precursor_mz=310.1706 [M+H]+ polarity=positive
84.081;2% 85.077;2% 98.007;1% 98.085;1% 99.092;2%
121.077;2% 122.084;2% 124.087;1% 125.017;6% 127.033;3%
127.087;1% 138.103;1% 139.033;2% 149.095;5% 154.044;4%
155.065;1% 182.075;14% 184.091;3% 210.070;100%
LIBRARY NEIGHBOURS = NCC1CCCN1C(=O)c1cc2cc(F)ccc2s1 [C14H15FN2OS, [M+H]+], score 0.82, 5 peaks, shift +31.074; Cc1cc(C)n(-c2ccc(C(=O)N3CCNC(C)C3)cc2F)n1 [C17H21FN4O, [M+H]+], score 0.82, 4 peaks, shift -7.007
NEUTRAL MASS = 309.1623
CANDIDATE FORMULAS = C14H23N5OS (+3.2 ppm), C10H23N5O6 (-4.9 ppm), C11H19N9O2 (-9.2 ppm), C13H22F3N3O2 (-10.0 ppm); 21 CHNOPSFCl formulas within 10 ppm
FORMULA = C14H23N5OS
FRAGMENTS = 210.070 C9H12N3OS+, 184.091 C8H14N3S+, 182.075 C8H12N3S+, 154.044 C6H8N3S+, 125.017 C5H5N2S+
DIAGNOSTIC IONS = 84.081 = tetrahydropyridinium (piperidine type)
SMILES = CN1CCN(c2ncc(C(=O)NC3CCCNC3)s2)CC1
INSTRUMENT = Bruker timsTOF Pro 2
COLLISION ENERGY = 40 eV
CCS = 181.0
